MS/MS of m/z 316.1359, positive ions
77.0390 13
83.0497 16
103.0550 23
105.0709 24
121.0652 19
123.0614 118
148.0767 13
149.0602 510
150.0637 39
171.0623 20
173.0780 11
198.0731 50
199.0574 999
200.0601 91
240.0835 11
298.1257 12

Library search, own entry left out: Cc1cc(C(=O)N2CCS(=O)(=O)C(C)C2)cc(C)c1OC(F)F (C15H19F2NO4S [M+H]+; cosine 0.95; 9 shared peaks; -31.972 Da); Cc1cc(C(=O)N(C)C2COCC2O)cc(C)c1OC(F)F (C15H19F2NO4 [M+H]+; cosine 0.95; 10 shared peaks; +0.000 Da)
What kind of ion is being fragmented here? [M+H]+
Formulas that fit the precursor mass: C10H25N3O4S2 (-0.1 ppm), C15H19F2NO4 (+1.3 ppm), C9H21N3O9 (+2.7 ppm), C15H20ClF2N3 (-8.8 ppm); 40 CHNOPSFCl formulas within 10 ppm
Which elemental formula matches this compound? C15H19F2NO4
Assign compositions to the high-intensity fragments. 199.0574 C10H9F2O2+, 198.0731 C10H10F2NO+, 149.0602 C9H9O2+
Groups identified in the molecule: amide; alcohol; benzene ring
Which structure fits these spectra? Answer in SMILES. Cc1cc(C(=O)NC2(CO)CCOC2)cc(C)c1OC(F)F
Which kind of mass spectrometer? Bruker timsTOF Pro 2
CE: 40 eV
CCS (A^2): 172.6
